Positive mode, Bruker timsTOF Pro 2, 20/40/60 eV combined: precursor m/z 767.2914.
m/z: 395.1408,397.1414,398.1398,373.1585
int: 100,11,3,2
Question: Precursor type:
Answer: [2M+Na]+
Question: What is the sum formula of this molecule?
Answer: C20H24N2O3S
